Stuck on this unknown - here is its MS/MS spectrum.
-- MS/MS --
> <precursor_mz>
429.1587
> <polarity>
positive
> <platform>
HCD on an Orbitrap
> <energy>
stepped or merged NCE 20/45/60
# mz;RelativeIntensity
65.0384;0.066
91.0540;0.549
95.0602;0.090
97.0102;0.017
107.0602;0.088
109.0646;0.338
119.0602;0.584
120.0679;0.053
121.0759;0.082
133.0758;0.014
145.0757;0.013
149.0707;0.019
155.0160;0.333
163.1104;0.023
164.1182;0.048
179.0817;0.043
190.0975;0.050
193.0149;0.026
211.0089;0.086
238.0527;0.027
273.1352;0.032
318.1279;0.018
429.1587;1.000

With [M+H]+ as the ion type, we get M = 429.1587 - 1.0073 = 428.1514.
Mass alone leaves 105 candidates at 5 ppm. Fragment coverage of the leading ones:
C11H22F2N10O4S 0.0 ppm, 100%
C21H24N4O4S -0.9 ppm, 100%
C16H25ClN8O2S +1.1 ppm, 100%
C12H26FN8O4PS -1.2 ppm, 100%
C15H25N8O3PS +1.5 ppm, 99%
Coverage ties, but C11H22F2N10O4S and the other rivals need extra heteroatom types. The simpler C21H24N4O4S is right (-0.9 ppm; RDBE 12).
Fragment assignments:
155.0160 C7H7O2S+, loss of C14H18N4O2
121.0759 C7H9N2+, loss of C14H16N2O4S
119.0602 C7H7N2+, loss of C14H18N2O4S
109.0646 C7H9O+, loss of C14H16N4O3S
107.0602 C6H7N2+, loss of C15H18N2O4S
95.0602 C5H7N2+, loss of C16H18N2O4S
91.0540 C7H7+, loss of C14H18N4O4S
Solution: 1-(4-METHYLBENZENESULFONYL)-5-[4-(PYRIDIN-2-YL)PIPERAZINE-1-CARBONYL]PYRROLIDIN-2-ONE (C21H24N4O4S), SMILES Cc1ccc(S(=O)(=O)N2C(=O)CCC2C(=O)N2CCN(c3ccccn3)CC2)cc1.
